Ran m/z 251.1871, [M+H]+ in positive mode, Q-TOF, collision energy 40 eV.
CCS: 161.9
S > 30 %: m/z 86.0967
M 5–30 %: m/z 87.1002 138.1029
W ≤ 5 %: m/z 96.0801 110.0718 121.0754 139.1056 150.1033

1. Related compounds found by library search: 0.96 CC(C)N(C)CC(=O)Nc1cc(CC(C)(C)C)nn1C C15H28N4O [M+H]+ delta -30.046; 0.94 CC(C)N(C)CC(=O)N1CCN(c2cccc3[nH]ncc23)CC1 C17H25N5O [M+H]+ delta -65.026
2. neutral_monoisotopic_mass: 250.1794
3. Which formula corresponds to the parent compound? C13H22N4O
4. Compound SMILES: CC(C)N(C)CC(=O)Nc1c2c(nn1C)CCC2
5. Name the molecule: 2-[methyl(propan-2-yl)amino]-N-{2-methyl-2H,4H,5H,6H-cyclopenta[c]pyrazol-3-yl}acetamide
